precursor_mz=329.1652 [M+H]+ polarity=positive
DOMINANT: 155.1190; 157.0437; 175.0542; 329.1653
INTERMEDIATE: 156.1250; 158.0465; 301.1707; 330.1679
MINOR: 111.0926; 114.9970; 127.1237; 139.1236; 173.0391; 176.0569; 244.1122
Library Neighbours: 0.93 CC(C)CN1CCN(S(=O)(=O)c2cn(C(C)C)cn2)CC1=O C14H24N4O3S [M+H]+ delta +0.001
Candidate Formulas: C16H25ClF4 (-0.5 ppm), C14H24N4O3S (+3.1 ppm), C20H25O2P (-3.9 ppm); 41 CHNOPSFCl formulas within 10 ppm
Formula: C14H24N4O3S
Fragments: 301.1707 C13H25N4O2S+, 157.0437 C6H9N2OS+, 155.1190 C8H15N2O+, 139.1236 C8H15N2+
Neutral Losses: CO (carbon monoxide) to 301.1707
Groups: lactam, sulfonamide, piperazine, imidazole
Smiles: CC1C(C)N(S(=O)(=O)c2cn(C(C)C)cn2)C(C)C(=O)N1C
Instrument: Bruker timsTOF Pro 2
Collision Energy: 20 eV
Ccs: 174.4
